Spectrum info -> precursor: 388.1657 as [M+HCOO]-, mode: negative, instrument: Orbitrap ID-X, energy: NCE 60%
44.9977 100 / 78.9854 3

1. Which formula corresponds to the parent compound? C14H25N5O3S
2. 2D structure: Cc1c(C(C)NC(=O)NC2CCN(S(C)(=O)=O)CC2)cnn1C
